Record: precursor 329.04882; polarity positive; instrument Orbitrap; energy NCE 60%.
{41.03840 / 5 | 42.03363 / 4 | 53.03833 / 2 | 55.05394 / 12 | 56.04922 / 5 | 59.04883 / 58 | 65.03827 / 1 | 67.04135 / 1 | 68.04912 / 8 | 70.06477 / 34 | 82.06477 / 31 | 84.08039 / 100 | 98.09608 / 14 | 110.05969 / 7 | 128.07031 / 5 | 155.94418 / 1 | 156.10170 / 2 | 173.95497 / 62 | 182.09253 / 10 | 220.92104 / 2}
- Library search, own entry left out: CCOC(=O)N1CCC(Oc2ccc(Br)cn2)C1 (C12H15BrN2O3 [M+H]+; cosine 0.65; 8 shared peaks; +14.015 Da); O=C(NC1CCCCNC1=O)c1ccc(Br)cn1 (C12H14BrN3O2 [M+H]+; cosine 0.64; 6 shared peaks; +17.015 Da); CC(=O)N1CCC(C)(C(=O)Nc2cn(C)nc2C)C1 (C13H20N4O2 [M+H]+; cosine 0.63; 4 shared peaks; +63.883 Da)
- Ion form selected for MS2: [M+H]+
- Formula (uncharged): C13H17BrN2O3
- Assigned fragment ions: 173.95497 C5H5BrNO+, 98.09608 C6H12N+, 84.08039 C5H10N+, 82.06477 C5H8N+, 70.06477 C4H8N+, 68.04912 C4H6N+, 59.04883 C3H7O+, 55.05394 C4H7+
- Informative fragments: 70.06477 = pyrrolinium (proline/pyrrolidine immonium)
- Give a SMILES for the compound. CCOCC(=O)N1CCC(Oc2ncccc2Br)C1
